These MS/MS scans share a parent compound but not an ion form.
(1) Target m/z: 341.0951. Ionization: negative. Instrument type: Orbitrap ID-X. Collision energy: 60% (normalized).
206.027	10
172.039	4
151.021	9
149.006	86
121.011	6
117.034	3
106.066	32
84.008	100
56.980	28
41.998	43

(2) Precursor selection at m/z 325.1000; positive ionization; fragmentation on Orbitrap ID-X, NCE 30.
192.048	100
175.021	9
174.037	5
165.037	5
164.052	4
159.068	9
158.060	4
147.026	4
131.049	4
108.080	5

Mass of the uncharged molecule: 342.1024 from 341.0951 as [M-H]-; 342.1033 from 325.1000 as [M+H-H2O]+.
formula: C18H18N2O3S
fragments: from the [M-H]- precursor, 206.027 C10H8NO2S-; 149.006 C8H5OS-; 106.066 C7H8N-; 84.008 C3H2NO2-; 41.998 CNO-
smiles: Cc1ccccc1NC(=O)NCC(O)c1ccc(-c2ccco2)s1
